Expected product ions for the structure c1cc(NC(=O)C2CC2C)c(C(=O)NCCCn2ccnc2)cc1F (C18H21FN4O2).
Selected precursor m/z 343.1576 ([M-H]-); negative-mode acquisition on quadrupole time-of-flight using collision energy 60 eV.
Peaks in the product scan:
over 30%: 110.0410 [C6H5FN-]
5 to 30%: 90.0349 [C6H4N-] 176.0398 [C9H5FN2O-] 217.0793 [C12H10FN2O-]
up to 5%: 176.0502 200.0398 [C11H5FN2O-]
Ion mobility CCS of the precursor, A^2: 192.1
